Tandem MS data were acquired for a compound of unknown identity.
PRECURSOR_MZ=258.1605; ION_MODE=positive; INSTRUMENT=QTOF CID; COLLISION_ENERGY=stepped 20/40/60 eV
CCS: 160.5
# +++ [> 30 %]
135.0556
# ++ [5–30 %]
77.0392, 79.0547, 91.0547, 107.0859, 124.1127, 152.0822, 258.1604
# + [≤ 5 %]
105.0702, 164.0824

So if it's [M+H-H2O]+, the molecule itself is 258.1605 + 17.0033 = 275.1638 Da.
Mass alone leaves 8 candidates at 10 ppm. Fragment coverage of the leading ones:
C15H21N3O2 +1.5 ppm, 100%
C12H22FN3O3 -2.7 ppm, 38%
C13H26NO3P -4.5 ppm, 34%
Fragment-based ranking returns C15H21N3O2; error = +1.5 ppm, RDBE = 7.
What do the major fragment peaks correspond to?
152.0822 C7H10N3O+, loss of C8H10
135.0556 C7H7N2O+, loss of C8H13N
124.1127 C8H14N+, loss of C7H6N2O
107.0859 C8H11+, loss of C7H9N3O
105.0702 C8H9+, loss of C7H11N3O
91.0547 C7H7+, loss of C8H13N3O
79.0547 C6H7+, loss of C9H13N3O
77.0392 C6H5+, loss of C9H15N3O
Formula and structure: C15H21N3O2; O=C(NCC1(C2(O)CCC2)CC1)c1n[nH]c2c1CCC2
